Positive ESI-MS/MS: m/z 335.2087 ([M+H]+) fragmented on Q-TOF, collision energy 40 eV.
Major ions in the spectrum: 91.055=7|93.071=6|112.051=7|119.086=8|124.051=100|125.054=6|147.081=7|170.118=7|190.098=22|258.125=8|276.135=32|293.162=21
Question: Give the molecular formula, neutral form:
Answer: C17H26N4O3
Question: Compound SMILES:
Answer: CC(C)Oc1nccnc1N1CCC(C2OCCC2C(N)=O)CC1
